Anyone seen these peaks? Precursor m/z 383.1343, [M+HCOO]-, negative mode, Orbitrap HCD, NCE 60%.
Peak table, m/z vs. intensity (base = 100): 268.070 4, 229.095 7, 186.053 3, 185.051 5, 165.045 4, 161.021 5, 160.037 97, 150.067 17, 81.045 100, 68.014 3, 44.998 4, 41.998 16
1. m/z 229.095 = C11H12F3N2-
2. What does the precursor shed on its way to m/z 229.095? C6H6N2O3
3. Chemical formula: C16H17F3N4O
4. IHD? 9
5. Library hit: 1-(2-methyl-1H-imidazole-4-carbonyl)-4-[3-(trifluoromethyl)phenyl]piperazine
6. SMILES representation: Cc1ncc(C(=O)N2CCN(c3cccc(C(F)(F)F)c3)CC2)[nH]1
